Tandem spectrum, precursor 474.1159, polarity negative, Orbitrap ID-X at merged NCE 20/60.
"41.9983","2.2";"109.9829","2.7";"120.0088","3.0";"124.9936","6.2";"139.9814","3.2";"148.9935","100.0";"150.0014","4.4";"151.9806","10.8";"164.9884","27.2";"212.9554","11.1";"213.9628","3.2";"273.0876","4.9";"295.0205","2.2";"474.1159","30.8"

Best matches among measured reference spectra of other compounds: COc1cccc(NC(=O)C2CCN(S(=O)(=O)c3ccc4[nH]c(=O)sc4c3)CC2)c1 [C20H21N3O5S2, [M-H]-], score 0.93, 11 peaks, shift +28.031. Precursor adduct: [M-H]-. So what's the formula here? C22H25N3O5S2. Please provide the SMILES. O=C(NCc1ccc(OCC)cc1)C1CCN(S(=O)(=O)c2ccc3[nH]c(=O)sc3c2)CC1. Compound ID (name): N-[(4-ETHOXYPHENYL)METHYL]-1-[(2-OXO-2,3-DIHYDRO-1,3-BENZOTHIAZOL-6-YL)SULFONYL]PIPERIDINE-4-CARBOXAMIDE.
